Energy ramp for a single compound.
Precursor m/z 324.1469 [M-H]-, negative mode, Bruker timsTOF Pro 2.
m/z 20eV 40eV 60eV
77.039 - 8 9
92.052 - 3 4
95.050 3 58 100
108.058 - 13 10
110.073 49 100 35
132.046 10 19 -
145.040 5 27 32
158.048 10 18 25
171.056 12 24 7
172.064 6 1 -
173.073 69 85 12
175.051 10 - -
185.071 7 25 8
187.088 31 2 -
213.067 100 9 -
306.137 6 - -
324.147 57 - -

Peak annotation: 213.067 C12H9N2O2-; 187.088 C11H11N2O-; 185.071 C11H9N2O-; 175.051 C9H7N2O2-; 173.073 C10H9N2O-; 171.056 C10H7N2O-; 145.040 C8H5N2O-; 132.046 C8H6NO-. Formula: C17H19N5O2. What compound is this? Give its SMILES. C#CCNC(=O)c1ccccc1NCC(=O)Nc1cc(C)nn1C.
